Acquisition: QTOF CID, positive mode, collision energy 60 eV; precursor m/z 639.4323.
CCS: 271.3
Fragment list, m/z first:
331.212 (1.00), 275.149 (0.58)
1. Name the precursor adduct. [2M+Na]+
2. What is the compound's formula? C16H28N4O2
3. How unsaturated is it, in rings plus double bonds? 5
4. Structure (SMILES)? CC(C)(C)n1cc(C(=O)NC(CCO)C2CCCCC2)nn1
